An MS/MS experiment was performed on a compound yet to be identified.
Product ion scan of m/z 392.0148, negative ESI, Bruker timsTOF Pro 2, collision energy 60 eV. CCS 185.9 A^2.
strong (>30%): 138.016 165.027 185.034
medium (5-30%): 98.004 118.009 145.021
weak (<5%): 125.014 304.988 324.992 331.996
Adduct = [M-H]-
Neutral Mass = 393.0217
Precursor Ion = C17H9F3N3OS2-
Fragments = 138.016 C7H2F2N-, 118.009 C7HFN-
Formula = C17H10F3N3OS2
Rdbe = 13
Groups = pyridine, thiophene, pyrimidine, trifluoromethyl
Smiles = O=c1[nH]c(Cc2ccc(C(F)(F)F)cn2)nc2scc(-c3cccs3)c12
Name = 5-(thiophen-2-yl)-2-{[5-(trifluoromethyl)pyridin-2-yl]methyl}-3H,4H-thieno[2,3-d]pyrimidin-4-one
